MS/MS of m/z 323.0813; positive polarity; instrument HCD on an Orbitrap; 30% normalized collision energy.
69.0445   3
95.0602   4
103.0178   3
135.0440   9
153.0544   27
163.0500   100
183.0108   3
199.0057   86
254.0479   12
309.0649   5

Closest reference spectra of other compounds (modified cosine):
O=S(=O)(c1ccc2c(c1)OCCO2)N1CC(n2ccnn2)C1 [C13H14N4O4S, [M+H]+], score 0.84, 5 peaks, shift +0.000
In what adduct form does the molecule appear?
[M+H]+
What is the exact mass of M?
322.0736
Which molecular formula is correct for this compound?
C13H14N4O4S
Write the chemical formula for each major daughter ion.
254.0479 C11H12NO4S+, 199.0057 C8H7O4S+, 135.0440 C8H7O2+
Structure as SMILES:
COC(=O)c1ccc(S(=O)(=O)N2CC(n3ccnn3)C2)cc1
